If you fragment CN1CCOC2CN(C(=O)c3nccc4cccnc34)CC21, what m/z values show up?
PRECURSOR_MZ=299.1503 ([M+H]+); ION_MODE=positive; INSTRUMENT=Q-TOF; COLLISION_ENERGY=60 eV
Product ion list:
over 30%:
102.034 129.045 [C8H5N2+]
5 to 30%:
131.061 [C8H7N2+]
up to 5%:
75.022 104.050
Ion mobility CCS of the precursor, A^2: 166.5
